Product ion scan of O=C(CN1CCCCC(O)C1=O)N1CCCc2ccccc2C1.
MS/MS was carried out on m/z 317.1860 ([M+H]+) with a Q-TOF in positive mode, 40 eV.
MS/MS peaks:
mz[170.0817]=13
mz[148.1126]=7
mz[142.0867]=44
mz[131.0862]=3
mz[114.0918]=100
mz[105.0704]=7
mz[85.0655]=9
mz[70.0661]=5
CCS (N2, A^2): 171.7
